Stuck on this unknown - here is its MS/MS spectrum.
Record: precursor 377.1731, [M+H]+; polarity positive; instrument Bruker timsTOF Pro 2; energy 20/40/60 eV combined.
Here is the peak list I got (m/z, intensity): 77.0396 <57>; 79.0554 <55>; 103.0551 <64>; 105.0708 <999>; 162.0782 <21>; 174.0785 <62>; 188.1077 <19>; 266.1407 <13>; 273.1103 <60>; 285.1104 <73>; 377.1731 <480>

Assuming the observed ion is [M+H]+, M is 377.1731 - 1.0073 = 376.1658 Da.
Searched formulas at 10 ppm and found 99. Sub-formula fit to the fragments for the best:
C17H21FN6O3 -0.2 ppm, 100%
C15H23F3N6S +0.3 ppm, 100%
C18H25N4O3P -1.6 ppm, 100%
C19H25ClN4O2 -2.1 ppm, 100%
C20H20N6O2 +2.8 ppm, 100%
Fragment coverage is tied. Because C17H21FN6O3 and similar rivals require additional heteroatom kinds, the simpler C20H20N6O2 is chosen (+2.8 ppm; RDBE 14).
Fragment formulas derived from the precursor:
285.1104 C13H13N6O2+, loss of C7H8
273.1103 C12H13N6O2+, loss of C8H8
174.0785 C8H8N5+, loss of C12H13NO2
105.0708 C8H9+, loss of C12H12N6O2
103.0551 C8H7+, loss of C12H14N6O2
79.0554 C6H7+, loss of C14H14N6O2
77.0396 C6H5+, loss of C14H16N6O2; phenyl
Fragments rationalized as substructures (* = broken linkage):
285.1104 *CN1C(=O)CCC1C(=O)Nc1cnn(-c2ncccn2)c1
273.1103 *N1C(=O)CCC1C(=O)Nc1cnn(-c2ncccn2)c1
105.0708 *Cc1ccc(C)cc1
103.0551 *Cc1ccc(C)cc1
It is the C20H20N6O2 compound drawn as N1(Cc2ccc(C)cc2)C(=O)CCC1C(=O)Nc1cnn(-c2ncccn2)c1.
